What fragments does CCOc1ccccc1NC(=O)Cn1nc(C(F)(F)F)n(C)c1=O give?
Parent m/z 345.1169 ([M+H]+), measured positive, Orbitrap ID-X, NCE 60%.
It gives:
180.0379:100; 141.0267:65; 132.0441:59; 123.0161:29; 110.0596:7; 122.0597:7; 68.9943:6; 109.0519:6; 198.0484:5; 150.0912:5; 160.0755:5; 104.0491:5; 110.0209:3; 95.0487:2; 120.0440:2
